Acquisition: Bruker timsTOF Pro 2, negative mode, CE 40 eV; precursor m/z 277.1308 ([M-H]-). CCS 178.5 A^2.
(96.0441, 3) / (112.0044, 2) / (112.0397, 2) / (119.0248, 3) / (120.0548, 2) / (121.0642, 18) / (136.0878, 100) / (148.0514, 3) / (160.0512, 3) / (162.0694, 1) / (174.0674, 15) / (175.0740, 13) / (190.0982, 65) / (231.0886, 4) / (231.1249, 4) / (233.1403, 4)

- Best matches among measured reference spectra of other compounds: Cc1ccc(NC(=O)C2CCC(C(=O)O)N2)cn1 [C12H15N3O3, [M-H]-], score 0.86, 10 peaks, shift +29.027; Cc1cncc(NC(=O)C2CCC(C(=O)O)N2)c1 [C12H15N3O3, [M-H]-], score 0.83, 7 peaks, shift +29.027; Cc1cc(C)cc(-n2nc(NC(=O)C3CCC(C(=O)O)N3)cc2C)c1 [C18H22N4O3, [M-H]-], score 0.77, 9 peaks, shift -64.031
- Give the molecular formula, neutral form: C13H18N4O3
- Give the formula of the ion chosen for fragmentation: C13H17N4O3-
- Which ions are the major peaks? 233.1403 C12H17N4O-, 231.1249 C12H15N4O-, 231.0886 C11H11N4O2-, 190.0982 C10H12N3O-, 174.0674 C9H8N3O-, 148.0514 C7H6N3O-, 136.0878 C7H10N3-
- Which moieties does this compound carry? carboxylic acid; amide; secondary amine; pyridine; pyrrolidine
- Output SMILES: CN(C)c1cncc(NC(=O)C2CCC(C(=O)O)N2)c1
